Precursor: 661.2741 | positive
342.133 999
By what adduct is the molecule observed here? [2M+Na]+. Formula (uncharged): C18H17N5O. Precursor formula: C36H34N10NaO2+. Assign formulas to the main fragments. 342.133 C18H17N5NaO+. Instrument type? Bruker timsTOF Pro 2. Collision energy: 60 eV. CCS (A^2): 234.4.
